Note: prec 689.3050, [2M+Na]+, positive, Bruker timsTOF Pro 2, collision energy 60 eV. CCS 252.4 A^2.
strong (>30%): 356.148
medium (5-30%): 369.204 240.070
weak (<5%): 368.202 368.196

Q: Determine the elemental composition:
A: C18H23NO5
Q: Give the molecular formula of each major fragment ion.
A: 356.148 C18H23NNaO5+
